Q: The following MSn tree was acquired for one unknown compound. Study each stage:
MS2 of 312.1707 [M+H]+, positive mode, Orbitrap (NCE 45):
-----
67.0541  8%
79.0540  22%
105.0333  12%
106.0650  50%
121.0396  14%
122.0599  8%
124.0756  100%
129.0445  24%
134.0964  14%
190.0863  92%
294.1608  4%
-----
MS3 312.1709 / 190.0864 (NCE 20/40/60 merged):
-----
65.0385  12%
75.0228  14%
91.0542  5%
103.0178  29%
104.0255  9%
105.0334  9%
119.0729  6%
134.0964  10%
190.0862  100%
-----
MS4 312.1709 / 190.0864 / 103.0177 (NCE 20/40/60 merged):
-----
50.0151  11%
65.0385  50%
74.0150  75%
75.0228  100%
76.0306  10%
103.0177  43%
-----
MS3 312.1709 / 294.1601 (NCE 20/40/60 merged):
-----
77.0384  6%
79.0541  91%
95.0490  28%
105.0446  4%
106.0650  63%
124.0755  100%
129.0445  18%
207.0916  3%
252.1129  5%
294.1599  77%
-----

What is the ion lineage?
C18H22N3O2+, minus C7H10N2 gives C11H12NO2+, minus C4H9NO gives C7H3O+
C18H22N3O2+, minus H2O gives C18H20N3O+
- Formula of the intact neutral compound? C18H21N3O2
- Deduced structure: Cc1cc(C)nc(NC(=O)c2ccc(C(=O)NC(C)C)cc2)c1
